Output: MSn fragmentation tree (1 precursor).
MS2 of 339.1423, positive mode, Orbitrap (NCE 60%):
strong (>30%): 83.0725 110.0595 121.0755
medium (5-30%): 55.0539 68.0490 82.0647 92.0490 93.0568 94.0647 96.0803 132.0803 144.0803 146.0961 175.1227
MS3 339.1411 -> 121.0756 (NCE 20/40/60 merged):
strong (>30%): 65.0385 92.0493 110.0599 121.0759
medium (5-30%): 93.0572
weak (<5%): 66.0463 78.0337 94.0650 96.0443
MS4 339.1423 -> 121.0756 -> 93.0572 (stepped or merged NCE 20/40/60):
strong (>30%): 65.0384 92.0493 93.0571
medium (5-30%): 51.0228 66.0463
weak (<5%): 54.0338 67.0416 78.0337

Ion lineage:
C16H18F3N4O+ -(C9H9F3N2O)-> C7H9N2+ -(CH2N)-> C6H7N+
adduct: [M+H]+
formula: C16H17F3N4O
smiles: FC(F)(F)c1ccnc(OC2CCN(Cc3ccccn3)CC2)n1
